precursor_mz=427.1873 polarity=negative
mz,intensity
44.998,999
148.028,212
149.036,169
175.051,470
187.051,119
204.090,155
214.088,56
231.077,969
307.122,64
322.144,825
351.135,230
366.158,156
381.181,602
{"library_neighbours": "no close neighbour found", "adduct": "[M+HCOO]-", "neutral_mass": "382.1893", "candidate_formulas": "C22H26N2O4 (-0.4 ppm), C14H30N4O6S (+1.3 ppm), C16H32Cl2N4O2 (-3.0 ppm), C12H28Cl2N10 (+4.1 ppm); 35 CHNOPSFCl formulas within 5 ppm", "formula": "C22H26N2O4", "groups": "amide; lactam; methoxy; benzene ring", "smiles": "COc1ccc(CCC(=O)Nc2ccc(OC)c(N3CCCCC3=O)c2)cc1", "instrument": "Orbitrap ID-X, MSn scans merged into one pseudo-MS2", "collision_energy": "stepped or merged NCE 15/20/40/60"}
